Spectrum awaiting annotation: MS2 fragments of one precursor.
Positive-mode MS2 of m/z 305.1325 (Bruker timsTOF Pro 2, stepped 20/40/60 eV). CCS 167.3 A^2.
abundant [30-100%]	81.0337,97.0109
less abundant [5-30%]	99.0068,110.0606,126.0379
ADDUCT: [M+H]+
FORMULA: C16H20N2O2S
GROUPS: urea, furan, thiophene
SMILES: O=C(NC1CCCC1)N(Cc1ccco1)Cc1cccs1
